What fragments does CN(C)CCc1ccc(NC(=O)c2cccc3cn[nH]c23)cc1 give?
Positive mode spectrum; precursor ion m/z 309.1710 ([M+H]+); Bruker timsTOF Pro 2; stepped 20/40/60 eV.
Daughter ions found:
# major [> 30 %]
120.081 [C8H10N+] 145.040 [C8H5N2O+] 264.114 [C16H14N3O+]
# moderate [5–30 %]
90.034 [C6H4N+] 117.045 [C7H5N2+] 309.172 [C18H21N4O+]
# minor [≤ 5 %]
103.055 [C8H7+]
CCS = 181.7
